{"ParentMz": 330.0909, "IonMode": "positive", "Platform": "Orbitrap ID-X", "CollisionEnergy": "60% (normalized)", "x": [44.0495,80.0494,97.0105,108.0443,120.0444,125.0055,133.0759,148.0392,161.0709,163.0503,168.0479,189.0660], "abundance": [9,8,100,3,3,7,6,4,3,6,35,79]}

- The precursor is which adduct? [M+H]+
- What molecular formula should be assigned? C16H15N3O3S
- Groups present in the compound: amide; furan; thiophene
- Any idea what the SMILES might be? O=C(Cc1cccs1)NCCn1nc(-c2ccco2)ccc1=O
